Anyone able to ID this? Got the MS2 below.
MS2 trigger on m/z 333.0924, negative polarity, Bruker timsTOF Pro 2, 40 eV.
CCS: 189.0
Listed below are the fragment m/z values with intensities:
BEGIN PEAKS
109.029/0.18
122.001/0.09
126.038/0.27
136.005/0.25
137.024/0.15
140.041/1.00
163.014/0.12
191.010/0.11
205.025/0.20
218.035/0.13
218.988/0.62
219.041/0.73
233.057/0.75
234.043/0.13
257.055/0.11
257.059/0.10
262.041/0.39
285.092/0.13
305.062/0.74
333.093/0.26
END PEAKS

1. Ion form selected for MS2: [M-H]-
2. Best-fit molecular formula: C16H18N2O4S
3. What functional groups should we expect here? amide, methoxy, benzene ring, thiazole
4. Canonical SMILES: COc1cc(C(=O)Nc2nc(C(C)C)cs2)cc2c1OCCO2
5. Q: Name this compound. 8-methoxy-N-[4-(propan-2-yl)-1,3-thiazol-2-yl]-2,3-dihydro-1,4-benzodioxine-6-carboxamide
